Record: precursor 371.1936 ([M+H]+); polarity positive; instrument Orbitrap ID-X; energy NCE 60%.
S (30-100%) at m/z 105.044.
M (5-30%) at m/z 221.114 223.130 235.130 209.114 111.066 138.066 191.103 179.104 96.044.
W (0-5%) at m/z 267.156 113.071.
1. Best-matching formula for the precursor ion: C17H23N8O2+
2. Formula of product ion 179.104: C7H11N6+
3. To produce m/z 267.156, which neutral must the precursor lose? C6H4N2
4. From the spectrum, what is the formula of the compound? C17H22N8O2
5. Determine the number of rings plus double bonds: 11
6. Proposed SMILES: C(=NNc1nc(N2CCOCC2)nc(N2CCOCC2)n1)c1ccccn1
7. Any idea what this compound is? 2,4-di(morpholin-4-yl)-6-((2E)-2-(pyridin-2-ylmethylidene)hydrazinyl)-1,3,5-triazine
